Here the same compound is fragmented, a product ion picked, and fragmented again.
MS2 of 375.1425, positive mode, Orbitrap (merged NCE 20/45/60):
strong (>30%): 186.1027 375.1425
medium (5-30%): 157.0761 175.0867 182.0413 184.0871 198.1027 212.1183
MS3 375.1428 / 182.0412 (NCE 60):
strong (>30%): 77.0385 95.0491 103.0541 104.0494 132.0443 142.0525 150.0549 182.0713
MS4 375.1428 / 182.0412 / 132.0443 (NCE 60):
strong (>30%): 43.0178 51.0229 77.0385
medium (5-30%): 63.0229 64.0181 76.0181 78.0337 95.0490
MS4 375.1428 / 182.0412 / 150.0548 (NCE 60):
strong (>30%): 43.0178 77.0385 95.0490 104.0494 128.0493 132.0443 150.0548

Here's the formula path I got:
C19H18F3N4O+, minus C10H12FN3 gives C9H6F2NO+, minus CF2 gives C8H6NO+
{"adduct": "[M+H]+", "formula": "C19H17F3N4O", "smiles": "N#Cc1cc2c(nc1N1CC(Oc3ccnc(C(F)(F)F)c3)C1)CCCC2"}
